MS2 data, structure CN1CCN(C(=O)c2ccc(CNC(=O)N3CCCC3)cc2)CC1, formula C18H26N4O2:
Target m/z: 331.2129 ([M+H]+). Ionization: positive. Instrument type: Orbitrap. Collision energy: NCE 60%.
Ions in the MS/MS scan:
```
231.113|0.02
160.039|0.50
133.028|0.02
132.044|0.07
107.049|0.03
98.060|0.21
89.038|0.08
72.080|1.00
70.065|0.05
55.054|0.09
```
